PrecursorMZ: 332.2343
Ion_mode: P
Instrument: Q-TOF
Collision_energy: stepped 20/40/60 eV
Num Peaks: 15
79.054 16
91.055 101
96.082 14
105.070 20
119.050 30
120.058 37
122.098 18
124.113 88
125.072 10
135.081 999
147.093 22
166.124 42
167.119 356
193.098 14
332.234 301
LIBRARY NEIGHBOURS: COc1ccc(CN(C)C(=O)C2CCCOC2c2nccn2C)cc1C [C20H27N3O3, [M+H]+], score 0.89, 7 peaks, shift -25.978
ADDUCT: [M+H]+
CANDIDATE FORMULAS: C17H34NO3P (-1.8 ppm), C19H29N3O2 (+3.2 ppm), C16H33N3O2S (-7.0 ppm), C24H29N (-9.0 ppm); 13 CHNOPSFCl formulas within 10 ppm
FORMULA: C19H29N3O2
DIAGNOSTIC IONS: 91.055 = benzyl/tropylium
SMILES: c1(OC)ccc(CN(C)C(=O)NC2CCN(C3CC3)CC2)cc1C
